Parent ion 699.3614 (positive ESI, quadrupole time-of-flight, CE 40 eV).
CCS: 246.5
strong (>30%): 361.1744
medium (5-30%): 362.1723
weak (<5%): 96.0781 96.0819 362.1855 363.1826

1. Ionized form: [2M+Na]+
2. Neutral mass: 338.1855
3. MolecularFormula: C18H22N6O
4. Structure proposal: Cc1cc(C)n(CC2CCCN2Cc2nc(-c3ccccn3)no2)n1
